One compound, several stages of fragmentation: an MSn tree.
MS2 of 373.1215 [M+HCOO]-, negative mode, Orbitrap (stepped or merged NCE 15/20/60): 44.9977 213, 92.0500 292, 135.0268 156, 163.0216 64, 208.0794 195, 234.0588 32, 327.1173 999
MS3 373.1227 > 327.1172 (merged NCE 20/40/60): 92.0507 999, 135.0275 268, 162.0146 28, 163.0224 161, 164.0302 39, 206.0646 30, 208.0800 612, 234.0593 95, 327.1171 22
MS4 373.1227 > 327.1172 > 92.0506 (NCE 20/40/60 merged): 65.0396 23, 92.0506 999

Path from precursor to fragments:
C19H21N2O4S- -(CH2O2)-> C18H19N2O2S- -(C12H13NO2S)-> C6H6N-
{"formula": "C18H20N2O2S", "smiles": "C1Cc2sc(C(=O)N(C)C)cc2CC1C(=O)Nc1ccccc1", "name": "N2,N2-DIMETHYL-N5-PHENYL-4,5,6,7-TETRAHYDRO-1-BENZOTHIOPHENE-2,5-DICARBOXAMIDE"}
